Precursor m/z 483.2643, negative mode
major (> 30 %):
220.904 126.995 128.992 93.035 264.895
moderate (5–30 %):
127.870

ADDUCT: [M+Cl]-
FORMULA: C26H36N6O
SMILES: O=C(NC1CCN(Cc2ccccc2)CC1)C1CCN(c2cncnc2N2CCCC2)CC1
NAME: N-(1-BENZYLPIPERIDIN-4-YL)-1-[4-(PYRROLIDIN-1-YL)PYRIMIDIN-5-YL]PIPERIDINE-4-CARBOXAMIDE
INSTRUMENT: Orbitrap ID-X, MSn scans merged into one pseudo-MS2
COLLISION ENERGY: NCE 15/20/40/60 merged
